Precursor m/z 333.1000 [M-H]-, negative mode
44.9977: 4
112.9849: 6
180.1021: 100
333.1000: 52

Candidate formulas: C10H16ClFN8O2 (+1.2 ppm), C15H15FN4O4 (-1.4 ppm), C10H15F5N4O3 (+2.5 ppm), C17H19ClN2O3 (-3.4 ppm), C9H21Cl2FN6O2 (-4.3 ppm); 40 CHNOPSFCl formulas within 5 ppm. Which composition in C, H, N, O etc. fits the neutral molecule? C17H19ClN2O3. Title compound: 2-chloro-N-(1,8,8-trimethyl-2,4-dioxo-3-azabicyclo[3.2.1]oct-3-yl)benzamide. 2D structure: CC12CCC(C(=O)N(NC(=O)c3ccccc3Cl)C1=O)C2(C)C. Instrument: Orbitrap ID-X. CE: stepped or merged NCE 20/45/60.
